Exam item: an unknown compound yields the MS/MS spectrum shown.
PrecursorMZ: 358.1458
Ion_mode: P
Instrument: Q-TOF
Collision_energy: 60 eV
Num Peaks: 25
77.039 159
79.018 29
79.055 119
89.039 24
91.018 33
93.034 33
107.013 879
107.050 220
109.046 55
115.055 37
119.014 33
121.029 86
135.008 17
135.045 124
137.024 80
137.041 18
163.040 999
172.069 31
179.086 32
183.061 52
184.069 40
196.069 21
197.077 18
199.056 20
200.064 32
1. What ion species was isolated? [M+H]+
2. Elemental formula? C20H20FNO4
3. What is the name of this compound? 4-(2,3-dihydro-1,4-benzodioxine-5-carbonyl)-2-(4-fluoro-3-methylphenyl)morpholine
4. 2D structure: Cc1cc(C2CN(C(=O)c3cccc4c3OCCO4)CCO2)ccc1F
